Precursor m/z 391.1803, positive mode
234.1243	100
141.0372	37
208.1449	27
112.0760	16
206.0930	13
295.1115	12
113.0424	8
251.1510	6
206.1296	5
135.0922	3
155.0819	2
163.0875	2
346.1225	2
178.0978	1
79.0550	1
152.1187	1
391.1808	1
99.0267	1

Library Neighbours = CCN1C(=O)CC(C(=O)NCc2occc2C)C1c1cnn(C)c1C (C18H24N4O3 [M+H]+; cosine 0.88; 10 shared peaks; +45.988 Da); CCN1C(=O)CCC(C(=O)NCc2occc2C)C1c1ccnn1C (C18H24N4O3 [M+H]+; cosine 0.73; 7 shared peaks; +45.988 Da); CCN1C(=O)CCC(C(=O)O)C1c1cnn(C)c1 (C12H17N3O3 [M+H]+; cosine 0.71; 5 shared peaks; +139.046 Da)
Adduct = [M+H]+
Formula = C19H26N4O3S
Groups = amide; lactam; alcohol; thiophene; pyrazole
Smiles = CCN1C(=O)CC(C(=O)NC(CO)c2sccc2C)C1c1cnn(C)c1C
Instrument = Bruker timsTOF Pro 2
Collision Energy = 20 eV
Ccs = 193.1
